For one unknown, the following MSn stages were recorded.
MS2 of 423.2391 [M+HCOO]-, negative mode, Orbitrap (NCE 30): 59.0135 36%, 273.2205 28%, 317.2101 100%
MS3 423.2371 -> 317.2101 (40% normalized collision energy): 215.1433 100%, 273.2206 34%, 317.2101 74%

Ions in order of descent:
C23H35O7- -(C3H6O4)-> C20H29O3-
Formula	C22H34O5
Smiles	CC(=O)OC1C(=O)C(C)=C(CCC(C)CC(=O)O)C2(C)CCCC(C)(C)C12
